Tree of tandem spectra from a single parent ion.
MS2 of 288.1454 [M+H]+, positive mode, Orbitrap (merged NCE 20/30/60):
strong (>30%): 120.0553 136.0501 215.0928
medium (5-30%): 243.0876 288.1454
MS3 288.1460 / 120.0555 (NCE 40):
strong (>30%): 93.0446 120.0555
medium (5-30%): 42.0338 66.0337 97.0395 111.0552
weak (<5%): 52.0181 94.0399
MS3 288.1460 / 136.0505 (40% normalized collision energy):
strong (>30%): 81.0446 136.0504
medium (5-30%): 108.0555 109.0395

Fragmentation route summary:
C14H18N5O2+, minus C8H12N2O2 gives C6H6N3+
{"formula": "C14H17N5O2", "smiles": "CN(C)C(=O)C1CCCN1C(=O)c1nccn2ccnc12"}
